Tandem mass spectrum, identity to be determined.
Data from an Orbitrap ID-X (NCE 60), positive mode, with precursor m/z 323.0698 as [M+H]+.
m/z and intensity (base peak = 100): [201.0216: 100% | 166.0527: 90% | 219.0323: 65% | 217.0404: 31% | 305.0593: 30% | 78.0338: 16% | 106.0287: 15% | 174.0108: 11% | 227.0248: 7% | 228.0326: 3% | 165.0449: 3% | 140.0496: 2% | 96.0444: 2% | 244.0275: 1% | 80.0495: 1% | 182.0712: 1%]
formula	C17H11ClN4O
smiles	O=C(Nc1cc(Cl)cc2c1[nH]c1cnccc12)c1cccnc1
